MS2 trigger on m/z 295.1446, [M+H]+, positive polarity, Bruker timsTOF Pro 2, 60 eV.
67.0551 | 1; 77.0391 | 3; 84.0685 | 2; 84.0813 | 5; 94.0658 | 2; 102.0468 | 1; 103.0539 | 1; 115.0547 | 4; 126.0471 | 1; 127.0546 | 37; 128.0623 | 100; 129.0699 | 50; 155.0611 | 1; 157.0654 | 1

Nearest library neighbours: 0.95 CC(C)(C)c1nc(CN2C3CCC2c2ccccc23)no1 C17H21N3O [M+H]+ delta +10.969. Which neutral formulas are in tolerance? C9H20FN6O2P (+1.3 ppm), C18H18N2O2 (+1.7 ppm), C10H23ClN6S (-6.9 ppm), C11H23FN4S2 (+8.5 ppm); 26 CHNOPSFCl formulas within 10 ppm. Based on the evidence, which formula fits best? C18H18N2O2. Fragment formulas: 129.0699 C10H9+; 128.0623 C10H8+; 127.0546 C10H7+. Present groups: amide; benzene ring. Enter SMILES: O=C(Nc1noc2c1CCCC2)C1C2Cc3ccccc3C21.
